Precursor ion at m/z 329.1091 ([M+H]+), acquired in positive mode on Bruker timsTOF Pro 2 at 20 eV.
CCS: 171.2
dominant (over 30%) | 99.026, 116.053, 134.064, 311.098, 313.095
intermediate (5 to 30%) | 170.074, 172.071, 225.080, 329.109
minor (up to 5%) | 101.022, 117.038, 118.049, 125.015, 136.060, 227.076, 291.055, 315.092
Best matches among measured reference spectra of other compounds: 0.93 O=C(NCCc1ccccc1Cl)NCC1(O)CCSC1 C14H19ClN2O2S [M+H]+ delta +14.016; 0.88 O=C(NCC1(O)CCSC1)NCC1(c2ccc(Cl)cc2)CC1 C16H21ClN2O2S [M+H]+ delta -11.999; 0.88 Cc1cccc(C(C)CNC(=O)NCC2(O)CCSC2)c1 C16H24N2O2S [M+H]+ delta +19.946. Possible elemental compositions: C15H21ClN2O2S (+1.8 ppm), C19H18FO2P (-3.1 ppm), C9H17FN4O8 (-3.7 ppm), C11H19F3N4S2 (+4.6 ppm), C9H16N10S2 (+5.3 ppm); 71 CHNOPSFCl formulas within 10 ppm. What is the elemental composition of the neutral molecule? C15H21ClN2O2S. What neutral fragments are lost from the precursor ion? H2O (water) to 311.098. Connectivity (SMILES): O=C(NCCCc1ccc(Cl)cc1)NCC1(O)CCSC1.
